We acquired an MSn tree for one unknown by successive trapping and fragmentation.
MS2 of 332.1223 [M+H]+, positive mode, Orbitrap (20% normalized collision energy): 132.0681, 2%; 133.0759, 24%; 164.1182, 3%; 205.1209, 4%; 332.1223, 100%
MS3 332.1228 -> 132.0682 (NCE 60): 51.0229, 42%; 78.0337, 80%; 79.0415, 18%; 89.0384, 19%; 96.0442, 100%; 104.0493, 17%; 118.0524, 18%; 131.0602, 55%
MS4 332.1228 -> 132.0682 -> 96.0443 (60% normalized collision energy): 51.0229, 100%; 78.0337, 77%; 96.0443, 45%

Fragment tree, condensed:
C17H19FN3OS+ -(C9H11FNOS)-> C8H8N2+
- Give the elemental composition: C17H18FN3OS
- Candidate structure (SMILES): CN(C(=O)CSc1ccc(F)cc1)C1CN(c2ccccn2)C1
